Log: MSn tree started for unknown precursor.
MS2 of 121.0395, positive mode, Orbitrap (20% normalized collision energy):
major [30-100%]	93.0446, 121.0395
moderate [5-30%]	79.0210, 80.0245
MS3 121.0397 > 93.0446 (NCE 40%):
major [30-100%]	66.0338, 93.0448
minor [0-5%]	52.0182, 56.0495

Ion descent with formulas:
C6H5N2O+ -(CO)-> C5H5N2+
- Determine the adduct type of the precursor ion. [M+H-H2O]+
- What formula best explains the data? C6H6N2O2
- Class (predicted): Imidazoles
- Identify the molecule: urocanic acid
- Translate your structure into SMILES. O=C(O)C=Cc1cnc[nH]1
